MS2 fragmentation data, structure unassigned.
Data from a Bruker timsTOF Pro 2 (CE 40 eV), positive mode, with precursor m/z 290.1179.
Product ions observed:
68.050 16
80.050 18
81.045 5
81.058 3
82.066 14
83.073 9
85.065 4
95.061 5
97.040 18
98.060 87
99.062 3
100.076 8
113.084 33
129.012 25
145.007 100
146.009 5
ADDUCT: [M+H]+
FORMULA: C11H19N3O4S
SMILES: COCC1CC(OC)CN1S(=O)(=O)c1cnn(C)c1
